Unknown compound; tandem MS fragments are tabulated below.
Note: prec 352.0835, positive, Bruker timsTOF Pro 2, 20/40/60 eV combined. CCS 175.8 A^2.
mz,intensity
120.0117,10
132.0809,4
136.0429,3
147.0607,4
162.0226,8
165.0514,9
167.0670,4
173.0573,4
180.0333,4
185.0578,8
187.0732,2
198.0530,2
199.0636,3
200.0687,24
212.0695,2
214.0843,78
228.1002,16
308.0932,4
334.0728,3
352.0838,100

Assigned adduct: [M+H]+. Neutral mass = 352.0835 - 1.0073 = 351.0762 Da.
Formula: C14H16F3NO4S, +2.9 ppm, RDBE 6 (one of 105 candidates at 10 ppm).
Which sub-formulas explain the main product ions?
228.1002 C12H13F3N+, loss of C2H4O4S
214.0843 C11H11F3N+, loss of C3H6O4S
200.0687 C10H9F3N+, loss of C4H8O4S
185.0578 C10H8F3+, loss of C4H9NO4S
165.0514 C10H7F2+, loss of C4H10FNO4S
147.0607 C10H8F+, loss of C4H9F2NO4S
120.0117 C3H6NO2S+, loss of C11H11F3O2
Parts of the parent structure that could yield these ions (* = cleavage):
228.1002 *CCN1CCc2ccc(C(F)(F)F)cc2C1
214.0843 *CN1CCc2ccc(C(F)(F)F)cc2C1
200.0687 *N1CCc2ccc(C(F)(F)F)cc2C1
185.0578 *CCc1ccc(C(F)(F)F)cc1C*
The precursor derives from 2-{2-[7-(trifluoromethyl)-1,2,3,4-tetrahydroisoquinolin-2-yl]ethanesulfonyl}acetic acid (C14H16F3NO4S), SMILES O=C(O)CS(=O)(=O)CCN1CCc2ccc(C(F)(F)F)cc2C1.
